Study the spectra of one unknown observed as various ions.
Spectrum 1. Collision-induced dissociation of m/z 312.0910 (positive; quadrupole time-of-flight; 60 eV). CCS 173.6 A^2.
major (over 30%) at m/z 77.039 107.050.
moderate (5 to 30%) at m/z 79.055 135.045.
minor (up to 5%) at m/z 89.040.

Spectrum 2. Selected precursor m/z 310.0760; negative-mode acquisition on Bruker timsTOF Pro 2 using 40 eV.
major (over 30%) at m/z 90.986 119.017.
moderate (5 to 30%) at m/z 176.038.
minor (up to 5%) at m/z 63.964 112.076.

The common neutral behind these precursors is 311.0837 from 312.0910 as [M+H]+, 311.0833 from 310.0760 as [M-H]-.
Question: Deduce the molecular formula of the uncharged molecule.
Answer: C14H17NO5S
Question: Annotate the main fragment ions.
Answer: from the [M+H]+ precursor, 135.045 C8H7O2+, 107.050 C7H7O+, 79.055 C6H7+, 77.039 C6H5+
Question: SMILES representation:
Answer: C(=O)(C1CCCS1(=O)=O)N(C)Cc1ccc(C(=O)O)cc1
